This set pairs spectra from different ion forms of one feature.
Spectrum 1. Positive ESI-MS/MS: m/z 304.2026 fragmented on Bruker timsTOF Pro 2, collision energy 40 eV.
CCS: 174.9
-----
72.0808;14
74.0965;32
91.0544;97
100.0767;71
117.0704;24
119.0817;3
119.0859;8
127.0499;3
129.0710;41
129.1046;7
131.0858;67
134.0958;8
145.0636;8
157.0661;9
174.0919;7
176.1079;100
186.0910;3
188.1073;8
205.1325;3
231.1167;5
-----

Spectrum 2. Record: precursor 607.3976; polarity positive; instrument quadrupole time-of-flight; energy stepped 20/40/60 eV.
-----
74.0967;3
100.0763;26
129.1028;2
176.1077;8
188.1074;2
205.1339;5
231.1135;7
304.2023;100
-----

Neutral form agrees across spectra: 303.1953 from 304.2026 as [M+H]+; 303.1952 from 607.3976 as [2M+H]+.
- State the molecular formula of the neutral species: C17H25N3O2
- Fragmentation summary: from the [2M+H]+ precursor, 304.2023 C17H26N3O2+, 231.1135 C13H15N2O2+, 205.1339 C12H17N2O+, 176.1077 C11H14NO+, 100.0763 C5H10NO+
- Molecular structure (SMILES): N1(C)C(=O)CC(CNC(=O)N(C)C(C)C)C1c1ccccc1
